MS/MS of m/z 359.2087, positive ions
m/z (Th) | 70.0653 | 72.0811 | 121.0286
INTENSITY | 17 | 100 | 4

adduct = [M+H]+
candidate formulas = C14H29F3N4OS (0.0 ppm), C19H26N4O3 (+2.6 ppm), C16H30N4O3S (-6.8 ppm); 43 CHNOPSFCl formulas within 10 ppm
formula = C19H26N4O3
fragments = 121.0286 C7H5O2+, 72.0811 C4H10N+, 70.0653 C4H8N+
rdbe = 9
groups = amide, tertiary amine, benzene ring, pyrazole
smiles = CN(C)CCn1cc(NC(=O)c2ccc(OCC3CCCO3)cc2)cn1
name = N-{1-[2-(dimethylamino)ethyl]-1H-pyrazol-4-yl}-4-[(oxolan-2-yl)methoxy]benzamide
instrument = Bruker timsTOF Pro 2
collision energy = 60 eV
ccs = 206.4
